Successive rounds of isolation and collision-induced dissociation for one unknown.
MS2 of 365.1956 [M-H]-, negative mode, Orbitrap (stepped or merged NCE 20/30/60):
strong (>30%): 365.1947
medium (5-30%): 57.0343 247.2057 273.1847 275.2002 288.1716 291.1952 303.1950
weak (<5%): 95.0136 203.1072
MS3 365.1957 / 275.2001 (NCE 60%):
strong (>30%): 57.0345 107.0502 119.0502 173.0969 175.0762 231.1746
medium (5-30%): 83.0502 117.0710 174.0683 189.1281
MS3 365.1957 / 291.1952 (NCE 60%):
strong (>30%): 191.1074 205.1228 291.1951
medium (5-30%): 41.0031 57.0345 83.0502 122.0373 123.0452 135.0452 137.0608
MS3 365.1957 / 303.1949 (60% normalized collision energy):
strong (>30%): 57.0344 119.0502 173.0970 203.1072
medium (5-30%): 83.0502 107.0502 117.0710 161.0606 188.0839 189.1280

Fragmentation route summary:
C20H29O6-, minus C2H2O4 gives C18H27O2-
C20H29O6-, minus C2H2O3 gives C18H27O3-
C20H29O6-, minus CH2O3 gives C19H27O3-
Q: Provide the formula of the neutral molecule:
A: C20H30O6
Q: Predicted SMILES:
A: CC1CCC2(C)C(CC(O)C(O)C23CO3)C1(C)CCC1=CC(=O)OC1O
